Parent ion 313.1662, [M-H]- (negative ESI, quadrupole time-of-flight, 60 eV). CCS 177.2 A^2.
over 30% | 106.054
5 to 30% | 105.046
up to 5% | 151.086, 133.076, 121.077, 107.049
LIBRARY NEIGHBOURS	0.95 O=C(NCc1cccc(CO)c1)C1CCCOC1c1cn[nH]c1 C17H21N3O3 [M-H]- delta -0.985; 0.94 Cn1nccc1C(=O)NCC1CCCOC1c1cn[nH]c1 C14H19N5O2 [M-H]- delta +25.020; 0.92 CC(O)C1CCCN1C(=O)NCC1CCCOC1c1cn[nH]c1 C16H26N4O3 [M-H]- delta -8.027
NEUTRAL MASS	314.1743
FORMULA	C17H22N4O2
SMILES	CCc1cnccc1CNC(=O)C1CCCOC1c1cn[nH]c1
